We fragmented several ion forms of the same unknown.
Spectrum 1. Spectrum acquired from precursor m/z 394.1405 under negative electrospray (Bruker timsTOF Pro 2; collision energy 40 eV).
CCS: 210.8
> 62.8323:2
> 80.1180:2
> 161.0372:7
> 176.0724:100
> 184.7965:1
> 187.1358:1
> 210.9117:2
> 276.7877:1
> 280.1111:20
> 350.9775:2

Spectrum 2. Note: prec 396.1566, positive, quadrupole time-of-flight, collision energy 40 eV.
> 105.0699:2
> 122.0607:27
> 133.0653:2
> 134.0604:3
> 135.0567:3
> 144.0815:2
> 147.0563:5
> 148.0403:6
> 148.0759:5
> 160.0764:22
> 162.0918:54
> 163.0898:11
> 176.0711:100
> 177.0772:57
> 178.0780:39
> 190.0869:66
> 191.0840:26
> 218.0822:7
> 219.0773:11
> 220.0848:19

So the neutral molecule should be 395.1478 from 394.1405 as [M-H]-, 395.1493 from 396.1566 as [M+H]+.
Top-ranked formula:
C21H21N3O5
Can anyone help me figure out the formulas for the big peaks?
from the [M-H]- precursor, 280.1111 C16H14N3O2-; 176.0724 C10H10NO2-; 161.0372 C8H5N2O2-
Tentative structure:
CC1Oc2ccc(NC(=O)COc3ccc(N4CCCC4=O)cc3)cc2NC1=O
